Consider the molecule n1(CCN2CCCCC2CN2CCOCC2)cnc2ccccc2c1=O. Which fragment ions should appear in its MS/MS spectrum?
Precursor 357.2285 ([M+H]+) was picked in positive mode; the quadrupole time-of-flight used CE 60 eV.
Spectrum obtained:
m/z 173.071|100% C10H9N2O+;129.045|61% C8H5N2+;102.035|8%;114.092|3% C6H12NO+
